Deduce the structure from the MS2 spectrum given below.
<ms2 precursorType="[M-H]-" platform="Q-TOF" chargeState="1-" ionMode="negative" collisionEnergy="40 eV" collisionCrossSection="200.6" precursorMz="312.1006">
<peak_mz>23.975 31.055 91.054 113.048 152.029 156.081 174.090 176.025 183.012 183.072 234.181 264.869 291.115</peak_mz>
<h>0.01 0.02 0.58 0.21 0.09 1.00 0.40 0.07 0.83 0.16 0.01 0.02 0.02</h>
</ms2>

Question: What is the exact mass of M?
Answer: 313.1081
Question: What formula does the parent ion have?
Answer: C15H19ClNO4-
Question: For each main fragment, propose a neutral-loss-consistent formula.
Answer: 113.048 C5H7NO2-, 91.054 C7H7-
Question: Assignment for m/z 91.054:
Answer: C7H7-
Question: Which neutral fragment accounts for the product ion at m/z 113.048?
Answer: C10H12ClO2
Question: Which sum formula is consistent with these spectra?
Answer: C15H20ClNO4
Question: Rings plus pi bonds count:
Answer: 6
Question: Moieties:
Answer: carboxylic acid, tertiary amine, benzene ring, morpholine, aryl chloride
Question: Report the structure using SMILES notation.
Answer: CCOCC1CN(Cc2cc(C(=O)O)ccc2Cl)CCO1
